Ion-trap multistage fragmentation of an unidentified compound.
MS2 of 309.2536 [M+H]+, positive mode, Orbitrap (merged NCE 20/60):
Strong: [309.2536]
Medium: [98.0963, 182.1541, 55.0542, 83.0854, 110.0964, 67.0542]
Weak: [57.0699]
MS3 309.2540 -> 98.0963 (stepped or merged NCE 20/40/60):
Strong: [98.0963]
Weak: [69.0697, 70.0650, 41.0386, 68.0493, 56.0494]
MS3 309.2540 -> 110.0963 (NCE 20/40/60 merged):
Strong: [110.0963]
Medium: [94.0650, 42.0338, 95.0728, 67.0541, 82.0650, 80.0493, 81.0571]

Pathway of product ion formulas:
C18H33N2O2+ -(C12H21NO2)-> C6H12N+
C18H33N2O2+ -(C11H21NO2)-> C7H12N+
Molecular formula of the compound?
C18H32N2O2
Annotation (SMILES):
O=C(CC1CCCC1)NCC1CCN(C2CCOCC2)CC1
